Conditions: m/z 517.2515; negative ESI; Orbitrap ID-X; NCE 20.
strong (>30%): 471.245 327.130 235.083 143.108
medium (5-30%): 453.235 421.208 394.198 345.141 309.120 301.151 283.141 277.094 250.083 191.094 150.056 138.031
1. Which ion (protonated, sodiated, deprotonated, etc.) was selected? [M+HCOO]-
2. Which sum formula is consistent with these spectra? C21H36N4O8
3. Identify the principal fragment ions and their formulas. 471.245 C21H35N4O8-; 345.141 C13H21N4O7-; 327.130 C13H19N4O6-; 235.083 C10H11N4O3-; 143.108 C8H15O2-
4. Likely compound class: Fatty acid esters
5. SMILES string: CCCCCCCC(=O)OCC(O)C(OC)C1OC(C(=O)O)=CC(N=C(N)N)C1NC(C)=O
6. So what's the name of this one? Laninamivir octanoate
